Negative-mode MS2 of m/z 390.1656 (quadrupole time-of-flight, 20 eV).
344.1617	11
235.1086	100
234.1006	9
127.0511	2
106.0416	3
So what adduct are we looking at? [M+HCOO]-. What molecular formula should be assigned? C18H23N3O4. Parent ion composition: C19H24N3O6-. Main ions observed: 344.1617 C18H22N3O4-; 235.1086 C12H15N2O3-. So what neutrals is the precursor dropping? CH2O2 (formic acid from the adduct) to 344.1617. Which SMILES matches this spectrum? CCNC(=O)CNC(=O)Cc1ccc(OCc2c(C)noc2C)cc1. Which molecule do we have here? 2-(2-{4-[(3,5-dimethyl-1,2-oxazol-4-yl)methoxy]phenyl}acetamido)-N-ethylacetamide.
